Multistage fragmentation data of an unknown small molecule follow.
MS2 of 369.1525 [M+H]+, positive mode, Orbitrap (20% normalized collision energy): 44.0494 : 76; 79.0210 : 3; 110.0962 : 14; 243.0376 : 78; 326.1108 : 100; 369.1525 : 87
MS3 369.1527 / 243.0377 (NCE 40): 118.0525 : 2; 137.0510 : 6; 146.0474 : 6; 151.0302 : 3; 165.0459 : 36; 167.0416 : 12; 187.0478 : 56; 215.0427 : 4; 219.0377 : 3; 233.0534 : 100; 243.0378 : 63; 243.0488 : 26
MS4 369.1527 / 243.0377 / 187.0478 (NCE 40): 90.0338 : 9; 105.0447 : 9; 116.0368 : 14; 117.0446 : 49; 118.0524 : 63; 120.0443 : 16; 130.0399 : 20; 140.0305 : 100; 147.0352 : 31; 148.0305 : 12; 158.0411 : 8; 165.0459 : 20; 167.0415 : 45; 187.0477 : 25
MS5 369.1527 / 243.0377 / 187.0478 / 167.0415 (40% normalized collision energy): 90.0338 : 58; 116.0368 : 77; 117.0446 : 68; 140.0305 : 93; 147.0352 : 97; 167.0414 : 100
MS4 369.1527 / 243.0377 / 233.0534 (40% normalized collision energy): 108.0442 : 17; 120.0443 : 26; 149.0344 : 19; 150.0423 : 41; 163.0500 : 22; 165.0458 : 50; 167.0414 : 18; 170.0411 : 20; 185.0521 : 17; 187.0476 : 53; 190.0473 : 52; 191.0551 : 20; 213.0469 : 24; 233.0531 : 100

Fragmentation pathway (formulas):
C17H20F3N4O2+, minus C7H14N2 gives C10H6F3N2O2+, minus C2O2 gives C8H6F3N2+, minus FH gives C8H5F2N2+
{"formula": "C17H19F3N4O2", "smiles": "CN1CC=C(CNC(=O)c2ccc3c(c2)[nH]c(=O)n3CC(F)(F)F)CC1"}
